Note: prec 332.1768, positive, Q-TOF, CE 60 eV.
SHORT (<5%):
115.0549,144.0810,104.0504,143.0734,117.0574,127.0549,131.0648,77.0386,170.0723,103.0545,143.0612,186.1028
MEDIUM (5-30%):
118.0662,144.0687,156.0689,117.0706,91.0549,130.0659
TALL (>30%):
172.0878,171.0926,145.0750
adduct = [M+H]+
precursor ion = C21H22N3O+
formula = C21H21N3O
rdbe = 13
groups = amide, benzene ring, imidazole
smiles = CC(NC(=O)c1ccc2c(c1)CCC2)c1ccc(-n2ccnc2)cc1
name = N-{1-[4-(1H-imidazol-1-yl)phenyl]ethyl}-2,3-dihydro-1H-indene-5-carboxamide
